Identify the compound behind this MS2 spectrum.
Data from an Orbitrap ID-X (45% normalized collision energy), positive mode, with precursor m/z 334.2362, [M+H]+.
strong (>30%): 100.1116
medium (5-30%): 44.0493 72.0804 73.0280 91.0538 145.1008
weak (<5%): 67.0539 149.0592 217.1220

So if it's [M+H]+, the molecule itself is 334.2362 - 1.0073 = 333.2289 Da.
7 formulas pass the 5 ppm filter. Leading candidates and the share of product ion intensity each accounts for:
C13H28FN7O2 +0.2 ppm, 84%
C14H32N5O2P -1.3 ppm, 82%
C16H27N7O +3.6 ppm, 94%
C20H31NO3 -4.4 ppm, 100%
C20H31NO3 accounts for m/z 73.0280 as C3H5O2+, something the runner-up C16H27N7O cannot do.
Fragment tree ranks C20H31NO3 first (-4.4 ppm, RDBE 6).
Candidate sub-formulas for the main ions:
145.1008 C11H13+, loss of C9H19NO3
100.1116 C6H14N+, loss of C14H18O3
91.0538 C7H7+, loss of C13H25NO3
73.0280 C3H5O2+, loss of C17H27NO
72.0804 C4H10N+, loss of C16H22O3
44.0493 C2H6N+, loss of C18H26O3
Substructures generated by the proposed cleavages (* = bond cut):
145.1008 *C1(c2ccccc2)CCCC1
100.1116 *CCN(CC)CC
72.0804 *N(CC)CC
The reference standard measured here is carbetapentane, C20H31NO3, CCN(CC)CCOCCOC(=O)C1(c2ccccc2)CCCC1.
